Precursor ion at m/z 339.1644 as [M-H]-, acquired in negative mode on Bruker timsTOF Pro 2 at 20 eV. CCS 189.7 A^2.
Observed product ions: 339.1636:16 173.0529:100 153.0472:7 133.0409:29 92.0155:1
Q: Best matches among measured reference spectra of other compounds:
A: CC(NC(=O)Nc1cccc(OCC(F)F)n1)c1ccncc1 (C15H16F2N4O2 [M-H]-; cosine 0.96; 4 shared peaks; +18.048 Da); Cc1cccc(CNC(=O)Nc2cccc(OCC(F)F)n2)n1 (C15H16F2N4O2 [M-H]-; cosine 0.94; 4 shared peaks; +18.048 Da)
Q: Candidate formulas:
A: C16H22F2N4O2 (+1.7 ppm), C21H25ClN2 (+3.1 ppm), C16H30F2OS2 (+3.1 ppm); 42 CHNOPSFCl formulas within 10 ppm
Q: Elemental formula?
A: C16H22F2N4O2
Q: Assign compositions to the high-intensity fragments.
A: 173.0529 C7H7F2N2O-; 153.0472 C7H6FN2O-; 133.0409 C7H5N2O-
Q: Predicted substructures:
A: tertiary amine; urea; pyridine; piperidine
Q: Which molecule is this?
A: 1-(1-cyclopropylpiperidin-4-yl)-3-[6-(2,2-difluoroethoxy)pyridin-2-yl]urea
Q: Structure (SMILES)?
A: O=C(Nc1cccc(OCC(F)F)n1)NC1CCN(C2CC2)CC1
